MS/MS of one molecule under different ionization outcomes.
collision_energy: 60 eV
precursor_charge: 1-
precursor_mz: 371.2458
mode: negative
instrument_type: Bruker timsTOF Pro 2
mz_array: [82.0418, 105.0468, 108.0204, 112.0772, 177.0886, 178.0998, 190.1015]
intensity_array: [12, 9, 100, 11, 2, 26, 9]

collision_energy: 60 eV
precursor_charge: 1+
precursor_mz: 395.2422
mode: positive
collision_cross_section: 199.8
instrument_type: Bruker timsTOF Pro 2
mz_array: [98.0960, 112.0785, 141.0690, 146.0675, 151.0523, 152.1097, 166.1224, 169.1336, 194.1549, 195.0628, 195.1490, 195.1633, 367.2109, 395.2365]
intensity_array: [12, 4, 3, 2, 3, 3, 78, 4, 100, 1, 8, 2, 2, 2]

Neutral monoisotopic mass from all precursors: 372.2531 from 371.2458 as [M-H]-; 372.2530 from 395.2422 as [M+Na]+.
Question: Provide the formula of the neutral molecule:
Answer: C21H32N4O2
Question: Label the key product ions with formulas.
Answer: from the [M-H]- precursor, 178.0998 C9H12N3O-, 112.0772 C6H10NO-, 108.0204 C4H2N3O-, 105.0468 C6H5N2-, 82.0418 C3H4N3-
Question: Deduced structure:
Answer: O=C(CC1CCC1)Nc1cnn(CC2CCCCN2C(=O)CC2CCC2)c1
Question: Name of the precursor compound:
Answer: 2-cyclobutyl-N-(1-{[1-(2-cyclobutylacetyl)piperidin-2-yl]methyl}-1H-pyrazol-4-yl)acetamide
